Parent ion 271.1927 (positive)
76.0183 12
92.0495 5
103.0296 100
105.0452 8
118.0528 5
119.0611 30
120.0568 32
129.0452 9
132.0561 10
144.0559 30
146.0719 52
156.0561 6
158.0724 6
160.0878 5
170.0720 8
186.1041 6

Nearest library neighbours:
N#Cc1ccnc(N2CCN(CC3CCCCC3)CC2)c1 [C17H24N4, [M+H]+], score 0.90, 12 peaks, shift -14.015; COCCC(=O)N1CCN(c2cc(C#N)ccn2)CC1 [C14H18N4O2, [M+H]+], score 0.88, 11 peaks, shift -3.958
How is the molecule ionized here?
[M+H]+
Formula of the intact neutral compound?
C16H22N4
Formula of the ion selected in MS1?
C16H23N4+
Canonical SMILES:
CC1CN(c2ccc(C#N)cn2)CCN1C1CCCC1
Instrument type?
Bruker timsTOF Pro 2
Which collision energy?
60 eV
CCS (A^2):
170.4
